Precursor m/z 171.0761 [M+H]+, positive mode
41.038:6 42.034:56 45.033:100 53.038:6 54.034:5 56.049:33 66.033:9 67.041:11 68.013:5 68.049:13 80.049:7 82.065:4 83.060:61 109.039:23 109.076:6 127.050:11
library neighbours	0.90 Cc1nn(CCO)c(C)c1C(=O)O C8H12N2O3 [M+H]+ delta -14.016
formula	C7H10N2O3
smiles	Cc1c(C(=O)O)cnn1CCO
instrument	Orbitrap ID-X
collision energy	60% (normalized)
